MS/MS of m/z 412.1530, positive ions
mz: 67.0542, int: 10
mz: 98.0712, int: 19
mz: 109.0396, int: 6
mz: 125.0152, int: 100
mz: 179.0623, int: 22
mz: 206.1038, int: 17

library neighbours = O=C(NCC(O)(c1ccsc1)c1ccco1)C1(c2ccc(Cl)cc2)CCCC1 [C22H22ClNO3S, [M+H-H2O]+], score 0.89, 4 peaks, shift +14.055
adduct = [M+H]+
candidate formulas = C19H23F6NS (+0.4 ppm), C21H22ClN5O2 (-1.2 ppm), C10H28F2N7O2PS2 (+1.4 ppm), C14H21F4N7OS (-1.7 ppm), C18H22FN3O7 (+3.8 ppm); 75 CHNOPSFCl formulas within 5 ppm
formula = C21H22ClN5O2
diagnostic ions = 125.0152 = chlorobenzyl
smiles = Cc1cc(NC(=O)C2(c3ccc(Cl)cc3)CCCC2)n(-c2nc(=O)cc(C)[nH]2)n1
instrument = Orbitrap ID-X
collision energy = 60% (normalized)
